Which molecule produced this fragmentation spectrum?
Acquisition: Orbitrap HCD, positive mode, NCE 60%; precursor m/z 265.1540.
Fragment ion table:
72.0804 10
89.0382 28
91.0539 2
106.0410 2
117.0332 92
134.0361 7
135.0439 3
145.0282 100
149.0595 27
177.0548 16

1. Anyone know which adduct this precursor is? [M+H]+
2. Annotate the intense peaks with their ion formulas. 177.0548 C10H9O3+, 149.0595 C9H9O2+, 145.0282 C9H5O2+, 135.0439 C8H7O2+, 134.0361 C8H6O2+, 117.0332 C8H5O+, 89.0382 C7H5+, 72.0804 C4H10N+
3. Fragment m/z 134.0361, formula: C8H6O2+
4. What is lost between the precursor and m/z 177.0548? C4H12N2
5. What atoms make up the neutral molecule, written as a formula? C14H20N2O3
6. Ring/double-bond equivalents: 6
7. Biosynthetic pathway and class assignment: Alkaloids > Ornithine alkaloids
8. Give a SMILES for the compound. COc1cc(C=CC(=O)NCCCCN)ccc1O
9. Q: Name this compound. Feruloylputrescine
10. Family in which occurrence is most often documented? Solanaceae
